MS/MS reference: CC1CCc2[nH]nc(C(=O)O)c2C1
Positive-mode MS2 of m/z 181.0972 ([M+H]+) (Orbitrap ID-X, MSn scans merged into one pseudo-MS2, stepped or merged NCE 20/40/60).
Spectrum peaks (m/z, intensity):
181.097	999
163.086	208
121.040	189
66.034	155
91.054	91
93.057	57
79.029	53
94.065	44
